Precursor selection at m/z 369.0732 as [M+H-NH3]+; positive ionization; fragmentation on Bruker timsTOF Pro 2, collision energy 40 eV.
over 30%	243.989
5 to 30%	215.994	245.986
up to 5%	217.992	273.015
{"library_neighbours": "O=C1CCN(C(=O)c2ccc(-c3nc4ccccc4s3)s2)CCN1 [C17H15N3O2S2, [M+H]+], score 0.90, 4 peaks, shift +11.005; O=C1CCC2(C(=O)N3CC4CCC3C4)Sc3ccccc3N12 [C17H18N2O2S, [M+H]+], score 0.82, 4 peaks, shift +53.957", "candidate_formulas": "C15H22ClF2NO4S (-0.4 ppm), C17H13F2N7S (+0.9 ppm), C19H19N3O2S2 (+1.6 ppm), C14H19F4N3OS2 (+4.9 ppm), C16H21Cl2N5S (+7.8 ppm); 153 CHNOPSFCl formulas within 10 ppm", "formula": "C19H19N3O2S2", "fragments": "273.015 C13H9N2OS2+, 243.989 C12H6NOS2+, 215.994 C11H6NS2+", "smiles": "NC(=O)CN(C(=O)c1ccc(-c2nc3ccccc3s2)s1)C1CCCC1", "name": "2-{1-[5-(1,3-benzothiazol-2-yl)thiophen-2-yl]-N-cyclopentylformamido}acetamide"}
